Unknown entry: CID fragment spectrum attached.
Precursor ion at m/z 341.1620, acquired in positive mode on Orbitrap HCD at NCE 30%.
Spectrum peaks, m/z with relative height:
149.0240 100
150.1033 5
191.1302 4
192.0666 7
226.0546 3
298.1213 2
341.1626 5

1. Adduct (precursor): [M+H]+
2. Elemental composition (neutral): C18H20N4O3
3. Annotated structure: Cc1cnc(CN2CCN(C(=O)c3ccc4c(c3)OCO4)CC2)nc1
